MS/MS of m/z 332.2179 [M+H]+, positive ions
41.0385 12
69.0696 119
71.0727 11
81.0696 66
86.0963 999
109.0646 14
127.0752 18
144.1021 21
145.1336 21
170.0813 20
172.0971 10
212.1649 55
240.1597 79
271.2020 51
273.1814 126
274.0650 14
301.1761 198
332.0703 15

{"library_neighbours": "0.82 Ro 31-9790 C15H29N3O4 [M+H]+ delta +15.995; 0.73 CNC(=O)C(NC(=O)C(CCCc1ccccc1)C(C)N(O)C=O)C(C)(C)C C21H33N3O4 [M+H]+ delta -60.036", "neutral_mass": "331.2107", "formula": "C15H29N3O5", "class": "Organooxygen compounds / Alcohols and polyols", "name": "Marimastat", "smiles": "CNC(=O)C(NC(=O)C(CC(C)C)C(O)C(=O)NO)C(C)(C)C", "instrument": "Orbitrap ID-X", "collision_energy": "NCE 15/20/60 merged"}
